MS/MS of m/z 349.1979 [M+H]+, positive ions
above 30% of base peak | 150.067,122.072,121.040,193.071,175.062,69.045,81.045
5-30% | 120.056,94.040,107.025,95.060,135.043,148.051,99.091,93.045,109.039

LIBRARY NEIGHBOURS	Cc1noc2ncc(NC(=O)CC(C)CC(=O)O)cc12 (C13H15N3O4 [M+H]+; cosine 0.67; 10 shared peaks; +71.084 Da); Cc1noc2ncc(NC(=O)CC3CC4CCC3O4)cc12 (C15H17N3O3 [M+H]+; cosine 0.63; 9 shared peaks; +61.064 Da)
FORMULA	C16H24N6O3
PRECURSOR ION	C16H25N6O3+
FRAGMENTS	193.071 C8H9N4O2+; 175.062 C8H7N4O+; 81.045 C4H5N2+
SMILES	[nH]1c(=O)c2c(nc(CN3CCN(C(=O)C(C)C)CC3)n2C)n(C)c1=O
INSTRUMENT	Bruker timsTOF Pro 2
COLLISION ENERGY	60 eV
CCS	180.9
